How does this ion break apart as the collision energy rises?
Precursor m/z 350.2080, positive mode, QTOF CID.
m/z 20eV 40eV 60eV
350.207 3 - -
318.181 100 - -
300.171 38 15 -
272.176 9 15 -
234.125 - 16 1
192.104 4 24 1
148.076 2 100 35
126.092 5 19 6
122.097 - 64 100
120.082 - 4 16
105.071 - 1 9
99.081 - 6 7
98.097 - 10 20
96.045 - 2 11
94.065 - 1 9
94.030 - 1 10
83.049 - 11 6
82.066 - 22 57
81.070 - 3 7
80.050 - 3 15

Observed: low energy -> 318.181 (C17H24N3O3+) base peak; high energy -> 122.097 (C8H12N+) base peak.
Which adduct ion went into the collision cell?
[M+H]+
Product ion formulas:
318.181 C17H24N3O3+, 300.171 C17H22N3O2+, 272.176 C16H22N3O+, 234.125 C12H16N3O2+, 192.104 C11H14NO2+, 148.076 C9H10NO+, 126.092 C7H12NO+, 122.097 C8H12N+
What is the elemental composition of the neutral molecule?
C18H27N3O4
Identified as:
2-hydroxy-1-(4-{[3-(1-methoxycyclopentyl)-1,2,4-oxadiazol-5-yl]methyl}piperidin-1-yl)but-3-en-1-one
2D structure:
C=CC(O)C(=O)N1CCC(Cc2nc(C3(OC)CCCC3)no2)CC1
